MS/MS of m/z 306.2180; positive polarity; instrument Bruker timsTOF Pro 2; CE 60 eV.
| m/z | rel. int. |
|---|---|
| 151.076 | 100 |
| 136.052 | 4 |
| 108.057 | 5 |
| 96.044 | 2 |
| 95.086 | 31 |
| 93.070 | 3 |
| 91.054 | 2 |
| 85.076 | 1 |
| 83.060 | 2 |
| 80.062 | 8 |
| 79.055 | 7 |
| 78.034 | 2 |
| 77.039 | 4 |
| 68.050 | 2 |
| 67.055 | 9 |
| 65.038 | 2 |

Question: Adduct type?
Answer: [M+H]+
Question: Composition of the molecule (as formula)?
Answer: C17H27N3O2
Question: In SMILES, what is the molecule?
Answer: CCc1cc(C(=O)N2CCC(N3CCNCC3)C2)oc1CC
